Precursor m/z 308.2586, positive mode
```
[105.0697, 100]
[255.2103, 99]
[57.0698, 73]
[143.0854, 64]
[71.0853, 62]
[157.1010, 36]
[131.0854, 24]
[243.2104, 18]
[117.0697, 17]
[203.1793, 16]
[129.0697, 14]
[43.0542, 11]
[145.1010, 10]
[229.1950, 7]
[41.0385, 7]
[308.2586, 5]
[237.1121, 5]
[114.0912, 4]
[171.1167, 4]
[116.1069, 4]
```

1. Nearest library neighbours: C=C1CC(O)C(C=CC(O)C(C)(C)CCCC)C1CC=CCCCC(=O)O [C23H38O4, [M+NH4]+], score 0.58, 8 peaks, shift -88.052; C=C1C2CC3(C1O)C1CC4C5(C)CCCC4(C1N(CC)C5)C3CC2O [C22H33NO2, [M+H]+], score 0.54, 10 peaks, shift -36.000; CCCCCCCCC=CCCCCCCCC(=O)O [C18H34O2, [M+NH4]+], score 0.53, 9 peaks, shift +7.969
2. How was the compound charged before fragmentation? [M+H]+
3. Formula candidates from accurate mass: C19H33NO2 (+0.6 ppm), C12H33N7S (-1.6 ppm), C16H34FNO3 (-3.1 ppm); 4 CHNOPSFCl formulas within 5 ppm
4. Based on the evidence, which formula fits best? C19H33NO2
5. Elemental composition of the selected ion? C19H34NO2+
6. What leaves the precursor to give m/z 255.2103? H7NO2
7. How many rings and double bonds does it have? 4
8. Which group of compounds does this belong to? Organic nitrogen compounds > Organonitrogen compounds > Amines
9. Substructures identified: alcohol; primary amine; benzene ring; long alkyl chain
10. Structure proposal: CCCCCCCCc1ccc(CCC(N)(CO)CO)cc1
11. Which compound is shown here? Fingolimod
12. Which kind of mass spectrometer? Orbitrap ID-X
13. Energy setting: 30% (normalized)
